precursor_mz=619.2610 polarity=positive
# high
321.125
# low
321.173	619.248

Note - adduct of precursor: [2M+Na]+
What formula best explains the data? C14H22N2O3S
Count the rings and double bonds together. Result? 5
MS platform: Bruker timsTOF Pro 2
CE: 20/40/60 eV combined
CCS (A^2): 235.1
